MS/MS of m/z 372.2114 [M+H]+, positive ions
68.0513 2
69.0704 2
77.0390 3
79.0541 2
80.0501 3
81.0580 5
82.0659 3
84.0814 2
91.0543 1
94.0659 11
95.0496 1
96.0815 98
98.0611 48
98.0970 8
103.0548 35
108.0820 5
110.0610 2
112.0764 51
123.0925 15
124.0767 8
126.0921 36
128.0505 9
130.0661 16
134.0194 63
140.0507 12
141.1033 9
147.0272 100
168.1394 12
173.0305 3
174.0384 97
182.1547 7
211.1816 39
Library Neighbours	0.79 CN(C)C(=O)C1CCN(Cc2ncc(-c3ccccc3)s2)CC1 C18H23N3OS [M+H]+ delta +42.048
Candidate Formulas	C20H34ClNOS (-2.3 ppm), C21H29N3OS (+2.7 ppm), C15H29ClF3N5 (-6.0 ppm), C14H30FN3O7 (-7.2 ppm); 48 CHNOPSFCl formulas within 10 ppm
Formula	C21H29N3OS
Fragments	211.1816 C12H23N2O+; 174.0384 C10H8NS+; 168.1394 C10H18NO+; 126.0921 C7H12NO+; 123.0925 C7H11N2+; 112.0764 C6H10NO+; 98.0611 C5H8NO+; 96.0815 C6H10N+
Smiles	C(c1ncc(-c2ccccc2)s1)N1CCC(C(=O)NC(C)C(C)C)CC1
Name	N-(3-methylbutan-2-yl)-1-[(5-phenyl-1,3-thiazol-2-yl)methyl]piperidine-4-carboxamide
Instrument	Bruker timsTOF Pro 2
Collision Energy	60 eV
Ccs	199.9
